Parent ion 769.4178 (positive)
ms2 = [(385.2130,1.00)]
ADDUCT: [2M+H]+
NEUTRAL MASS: 384.2049
FORMULA: C22H28N2O4
PRECURSOR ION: C44H57N4O8+
FRAGMENTS: 385.2130 C22H29N2O4+
INSTRUMENT: Bruker timsTOF Pro 2
COLLISION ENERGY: 20 eV
CCS: 275.1
